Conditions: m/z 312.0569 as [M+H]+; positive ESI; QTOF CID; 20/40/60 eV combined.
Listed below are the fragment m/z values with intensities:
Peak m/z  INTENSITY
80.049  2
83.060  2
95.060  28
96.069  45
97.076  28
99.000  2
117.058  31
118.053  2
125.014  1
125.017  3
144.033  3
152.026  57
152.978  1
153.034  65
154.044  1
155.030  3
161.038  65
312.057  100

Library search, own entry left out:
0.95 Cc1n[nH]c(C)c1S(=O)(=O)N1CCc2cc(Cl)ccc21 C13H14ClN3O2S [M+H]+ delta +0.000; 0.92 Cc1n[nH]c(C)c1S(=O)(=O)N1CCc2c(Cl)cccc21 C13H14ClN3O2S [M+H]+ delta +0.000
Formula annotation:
C13H14ClN3O2S
Q: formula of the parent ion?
C13H15ClN3O2S+
Inferred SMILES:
Cc1c(S(=O)(=O)N2CCc3cc(Cl)ccc32)cnn1C
